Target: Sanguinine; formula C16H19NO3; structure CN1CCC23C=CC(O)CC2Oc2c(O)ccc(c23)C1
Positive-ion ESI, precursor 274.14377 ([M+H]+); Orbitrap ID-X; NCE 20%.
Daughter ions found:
# > 30 %
274.14392 [C16H20NO3+]
# 5–30 %
58.06472 [C3H8N+], 199.07497 [C13H11O2+], 217.08574 [C13H13O3+], 225.09079 [C15H13O2+], 256.13281 [C16H18NO2+]
